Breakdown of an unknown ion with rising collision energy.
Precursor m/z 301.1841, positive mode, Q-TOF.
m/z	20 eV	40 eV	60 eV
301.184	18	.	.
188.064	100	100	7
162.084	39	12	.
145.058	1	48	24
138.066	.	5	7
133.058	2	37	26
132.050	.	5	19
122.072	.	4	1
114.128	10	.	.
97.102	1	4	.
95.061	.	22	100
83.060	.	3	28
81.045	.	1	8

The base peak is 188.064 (C7H8F2N3O+) when the collision energy is low and 95.061 (C5H7N2+) when it is high.
1. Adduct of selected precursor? [M+H]+
2. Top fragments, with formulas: 188.064 C7H8F2N3O+, 162.084 C6H10F2N3+, 145.058 C6H7F2N2+, 133.058 C5H7F2N2+, 132.050 C5H6F2N2+, 114.128 C7H16N+, 95.061 C5H7N2+, 83.060 C4H7N2+
3. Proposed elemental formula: C14H22F2N4O
4. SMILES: CC1(CNC(=O)NCCc2nccn2C(F)F)CCCC1
5. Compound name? 1-{2-[1-(difluoromethyl)-1H-imidazol-2-yl]ethyl}-3-[(1-methylcyclopentyl)methyl]urea
